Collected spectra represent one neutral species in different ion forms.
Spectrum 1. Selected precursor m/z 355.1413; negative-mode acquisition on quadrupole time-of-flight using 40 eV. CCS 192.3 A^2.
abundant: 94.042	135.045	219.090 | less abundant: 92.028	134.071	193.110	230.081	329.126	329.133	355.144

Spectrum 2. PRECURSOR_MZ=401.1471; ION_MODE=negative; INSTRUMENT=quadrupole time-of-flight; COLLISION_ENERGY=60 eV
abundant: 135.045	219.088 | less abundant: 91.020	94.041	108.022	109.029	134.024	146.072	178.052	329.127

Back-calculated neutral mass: 356.1486 from 355.1413 as [M-H]-; 356.1489 from 401.1471 as [M+HCOO]-.
{"formula": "C18H20N4O4", "fragments": "from the [M+HCOO]- precursor, 146.072 C8H8N3-, 135.045 C8H7O2-, 109.029 C6H5O2-, 94.041 C4H4N3-, 91.020 C6H3O-", "smiles": "C1(NC(=O)c2cccc3c2OCCO3)CCOCC1Nc1ccncn1"}
